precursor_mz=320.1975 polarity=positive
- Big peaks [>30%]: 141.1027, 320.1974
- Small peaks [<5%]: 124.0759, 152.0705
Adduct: [M+H]+. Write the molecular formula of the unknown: C17H25N3O3. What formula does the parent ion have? C17H26N3O3+. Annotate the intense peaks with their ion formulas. 152.0705 C8H10NO2+; 141.1027 C7H13N2O+; 124.0759 C7H10NO+. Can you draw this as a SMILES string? COc1ccc(CCNC(=O)C(C)N2CCC(C(N)=O)C2)cc1. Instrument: Bruker timsTOF Pro 2. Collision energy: 20 eV. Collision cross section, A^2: 172.8.
